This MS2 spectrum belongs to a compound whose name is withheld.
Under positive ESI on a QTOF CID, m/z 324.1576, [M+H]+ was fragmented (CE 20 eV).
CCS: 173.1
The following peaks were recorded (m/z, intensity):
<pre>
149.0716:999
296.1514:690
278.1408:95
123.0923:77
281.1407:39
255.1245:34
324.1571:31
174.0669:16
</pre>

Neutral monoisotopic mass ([M+H]+): 324.1576 - 1.0073 = 323.1503 Da
35 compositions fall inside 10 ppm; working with C16H17N7O (+2.7 ppm; RDBE 12).
Fragments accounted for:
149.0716 C8H9N2O+, loss of C8H9N5
123.0923 C7H11N2+, loss of C9H7N5O
Annotation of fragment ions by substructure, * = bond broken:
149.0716 *C(=O)c1ccc(N(C)C)nc1
123.0923 *c1ccc(N(C)C)nc1
Compound: Cc1nnnn1-c1cccc(NC(=O)c2ccc(N(C)C)nc2)c1; Formula: C16H17N7O
